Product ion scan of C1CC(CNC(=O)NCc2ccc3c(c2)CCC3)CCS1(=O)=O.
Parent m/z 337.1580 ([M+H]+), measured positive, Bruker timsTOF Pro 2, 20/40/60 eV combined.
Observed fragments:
81.070 64
91.055 124
115.055 40
116.063 81
129.070 39
131.087 999
147.048 166
164.075 127
337.158 21
